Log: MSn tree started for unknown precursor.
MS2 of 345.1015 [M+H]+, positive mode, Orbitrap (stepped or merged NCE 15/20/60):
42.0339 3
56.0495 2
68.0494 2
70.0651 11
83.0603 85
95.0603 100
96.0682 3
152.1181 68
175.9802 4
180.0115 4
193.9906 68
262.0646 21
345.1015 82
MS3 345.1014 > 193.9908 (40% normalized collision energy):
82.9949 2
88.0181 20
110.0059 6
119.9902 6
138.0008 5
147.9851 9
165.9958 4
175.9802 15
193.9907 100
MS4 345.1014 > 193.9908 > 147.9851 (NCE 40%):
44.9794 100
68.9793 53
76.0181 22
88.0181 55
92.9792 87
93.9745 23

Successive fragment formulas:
C16H17N4O3S+ -(C8H13N3)-> C8H4NO3S+ -(CH2O2)-> C7H2NOS+
{"formula": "C16H16N4O3S", "smiles": "OC(=O)c1csc2cc(C(=O)N(Cc3ccnn3C)C3CC3)[nH]c12"}
